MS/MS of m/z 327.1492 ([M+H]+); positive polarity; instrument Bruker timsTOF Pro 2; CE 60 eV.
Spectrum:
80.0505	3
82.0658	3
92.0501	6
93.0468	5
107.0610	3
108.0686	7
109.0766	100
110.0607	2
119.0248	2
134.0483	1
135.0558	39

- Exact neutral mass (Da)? 326.1413
- Which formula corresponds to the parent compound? C14H22N4O3S
- Structure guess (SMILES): C(NC(=O)Nc1ccncc1C)C1CCN(S(C)(=O)=O)CC1
